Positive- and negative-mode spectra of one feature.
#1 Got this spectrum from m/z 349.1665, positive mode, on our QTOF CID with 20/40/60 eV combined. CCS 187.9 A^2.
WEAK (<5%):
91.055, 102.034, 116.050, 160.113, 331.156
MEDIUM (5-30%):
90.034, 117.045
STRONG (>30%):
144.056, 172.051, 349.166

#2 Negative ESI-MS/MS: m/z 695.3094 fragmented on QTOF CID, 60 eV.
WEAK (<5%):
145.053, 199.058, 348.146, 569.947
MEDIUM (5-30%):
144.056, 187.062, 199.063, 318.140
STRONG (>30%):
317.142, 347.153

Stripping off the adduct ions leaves 348.1592 from 349.1665 as [M+H]+, 348.1583 from 695.3094 as [2M-H]-.
State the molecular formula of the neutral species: C20H20N4O2. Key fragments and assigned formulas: from the [2M-H]- precursor, 347.153 C20H19N4O2-, 317.142 C19H17N4O-, 199.063 C10H7N4O-, 187.062 C9H7N4O-, 144.056 C8H6N3-. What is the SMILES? O=C(c1ccc(-c2ncn[nH]2)cc1)N1CCC(CO)(c2ccccc2)C1.
